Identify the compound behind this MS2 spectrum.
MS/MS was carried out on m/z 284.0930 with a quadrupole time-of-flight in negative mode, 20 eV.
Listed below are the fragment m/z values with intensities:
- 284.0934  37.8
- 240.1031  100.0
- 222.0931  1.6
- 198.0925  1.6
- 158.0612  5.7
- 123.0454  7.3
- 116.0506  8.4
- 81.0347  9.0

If [M-H]- is correct, the neutral compound is 284.0930 + 1.0073 = 285.1003 Da.
31 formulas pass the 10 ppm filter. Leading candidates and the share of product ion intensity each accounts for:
C16H15NO4 +0.6 ppm, 100%
C9H15N7O2S -1.8 ppm, 100%
C10H16N5O3P +4.2 ppm, 100%
Parsimony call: C16H15NO4 (+0.6 ppm, RDBE 10) beats C9H15N7O2S, which covers the fragments equally but needs more heteroatom kinds.
Assigned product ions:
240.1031 C15H14NO2-, loss of carbon dioxide (CO2)
158.0612 C10H8NO-, loss of C6H6O3
123.0454 C7H7O2-, loss of C9H7NO2
116.0506 C8H6N-, loss of C8H8O4
81.0347 C5H5O-, loss of C11H9NO3
The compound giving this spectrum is 2-[1-(5-methylfuran-2-carbonyl)-2,3-dihydro-1H-indol-3-yl]acetic acid, C16H15NO4, SMILES Cc1ccc(C(=O)N2CC(CC(=O)O)c3ccccc32)o1.
Similar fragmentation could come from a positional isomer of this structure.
